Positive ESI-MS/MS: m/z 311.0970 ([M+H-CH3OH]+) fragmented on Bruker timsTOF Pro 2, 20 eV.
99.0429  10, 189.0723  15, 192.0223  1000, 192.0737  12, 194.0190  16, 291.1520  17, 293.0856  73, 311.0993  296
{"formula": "C17H18N4O2S", "smiles": "COC(CNC(=O)c1csc(-c2cnn(C)c2)n1)c1ccccc1"}
